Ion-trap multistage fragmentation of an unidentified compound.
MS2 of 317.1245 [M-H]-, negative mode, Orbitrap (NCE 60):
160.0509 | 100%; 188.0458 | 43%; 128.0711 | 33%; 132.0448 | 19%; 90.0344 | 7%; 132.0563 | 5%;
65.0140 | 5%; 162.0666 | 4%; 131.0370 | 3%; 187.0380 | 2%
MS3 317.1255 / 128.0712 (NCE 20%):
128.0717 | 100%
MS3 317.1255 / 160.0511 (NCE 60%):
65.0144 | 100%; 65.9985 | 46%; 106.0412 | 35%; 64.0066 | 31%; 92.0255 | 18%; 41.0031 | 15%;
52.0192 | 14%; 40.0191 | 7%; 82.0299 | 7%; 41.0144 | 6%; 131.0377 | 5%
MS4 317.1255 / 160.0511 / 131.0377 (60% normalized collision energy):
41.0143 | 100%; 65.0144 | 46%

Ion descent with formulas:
C15H17N4O4-, minus C9H7N3O2 gives C6H10NO2-
C15H17N4O4-, minus C7H11NO3 gives C8H6N3O-, minus HN2 gives C8H5NO-
Which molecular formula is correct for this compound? C15H18N4O4. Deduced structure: Cc1nc2cc[nH]n2c(=O)c1CC(=O)N1CCCC(C(=O)O)C1.
